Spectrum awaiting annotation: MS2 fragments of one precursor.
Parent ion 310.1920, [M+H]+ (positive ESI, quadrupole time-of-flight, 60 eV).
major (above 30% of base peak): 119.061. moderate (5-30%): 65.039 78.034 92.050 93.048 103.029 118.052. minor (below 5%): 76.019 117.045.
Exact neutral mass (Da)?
309.1841
Formula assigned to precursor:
C19H24N3O+
Which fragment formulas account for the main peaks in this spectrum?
119.061 C7H7N2+; 118.052 C7H6N2+; 103.029 C6H3N2+; 92.050 C6H6N+; 78.034 C5H4N+
Q: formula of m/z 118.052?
C7H6N2+
Single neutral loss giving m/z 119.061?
C12H17NO
Molecular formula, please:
C19H23N3O
Determine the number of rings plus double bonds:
10
Present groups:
alcohol, tertiary amine, nitrile, benzene ring, piperidine
Which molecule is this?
4-{[(3R,4R)-3-(hydroxymethyl)-4-phenylpiperidin-1-yl]methyl}-1-methyl-1H-pyrrole-2-carbonitrile
SMILES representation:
Cn1cc(CN2CCC(c3ccccc3)C(CO)C2)cc1C#N
